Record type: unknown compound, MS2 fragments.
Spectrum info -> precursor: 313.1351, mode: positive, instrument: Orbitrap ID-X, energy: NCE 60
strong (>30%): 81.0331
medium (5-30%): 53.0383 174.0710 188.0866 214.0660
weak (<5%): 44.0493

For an [M+H]+ ion, the uncharged species has mass 313.1351 - 1.0073 = 312.1278 Da.
Mass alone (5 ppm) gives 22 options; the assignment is C18H17FN2O2, error +1.3 ppm, RDBE 11.
Diagnostic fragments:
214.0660 C13H9FNO+, loss of C5H9NO
174.0710 C11H9FN+, loss of C7H9NO2
81.0331 C5H5O+, loss of C13H13FN2O
53.0383 C4H5+, loss of C14H13FN2O2
44.0493 C2H6N+, loss of C16H12FNO2
Product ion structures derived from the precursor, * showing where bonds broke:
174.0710 *Cc1cccn1-c1ccc(F)cc1
81.0331 *Cc1ccco1
Identified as 2-[1-(4-FLUOROPHENYL)-1H-PYRROL-2-YL]-N-[(FURAN-2-YL)METHYL]-N-METHYLACETAMIDE (C18H17FN2O2); SMILES: CN(Cc1ccco1)C(=O)Cc1cccn1-c1ccc(F)cc1
